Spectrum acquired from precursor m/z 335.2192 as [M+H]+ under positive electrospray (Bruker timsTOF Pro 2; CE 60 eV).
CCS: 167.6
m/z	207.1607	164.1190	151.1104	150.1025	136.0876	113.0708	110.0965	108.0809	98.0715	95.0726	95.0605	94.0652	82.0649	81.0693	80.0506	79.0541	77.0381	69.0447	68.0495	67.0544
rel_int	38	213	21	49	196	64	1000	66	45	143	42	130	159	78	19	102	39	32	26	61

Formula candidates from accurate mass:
C16H26N6O2 (+0.6 ppm), C15H30N2O6 (+4.6 ppm), C18H32F2OS (-6.8 ppm), C17H35O2PS (+7.1 ppm); 20 CHNOPSFCl formulas within 10 ppm
Formula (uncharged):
C16H26N6O2
Which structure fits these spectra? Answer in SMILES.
COCCc1noc(CN2CCCC(Cn3nc(C)nc3C)C2)n1
